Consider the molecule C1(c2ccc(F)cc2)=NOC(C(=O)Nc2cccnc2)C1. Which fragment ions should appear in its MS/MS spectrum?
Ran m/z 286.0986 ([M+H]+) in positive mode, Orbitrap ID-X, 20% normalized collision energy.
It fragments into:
[95.0603,167], [149.0710,539], [151.0502,66], [192.0456,120], [268.0883,259], [286.0989,999]
